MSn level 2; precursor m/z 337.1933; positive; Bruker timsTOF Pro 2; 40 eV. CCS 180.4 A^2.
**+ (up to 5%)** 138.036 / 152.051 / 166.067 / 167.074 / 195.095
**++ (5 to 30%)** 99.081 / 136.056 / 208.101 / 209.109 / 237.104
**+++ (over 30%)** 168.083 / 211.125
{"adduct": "[M+H]+", "formula": "C18H25FN2O3", "smiles": "COc1cc(F)ccc1N1CCN(C(=O)C2CCCOC2C)CC1"}
